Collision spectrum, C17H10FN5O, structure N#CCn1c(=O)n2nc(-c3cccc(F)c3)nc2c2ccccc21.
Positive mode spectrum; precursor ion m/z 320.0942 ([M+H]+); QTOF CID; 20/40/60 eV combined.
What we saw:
mz = { 320.094, 280.075, 136.043, 103.042, 109.032, 76.031, 163.030, 144.055, 95.030, 252.073, 224.076, 197.063, 223.067, 159.043, 137.027, 131.037 };
rel_int = { 100, 25, 22, 17, 13, 10, 10, 9, 8, 7, 5, 5, 4, 4, 4, 4 };
Collision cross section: 174.8
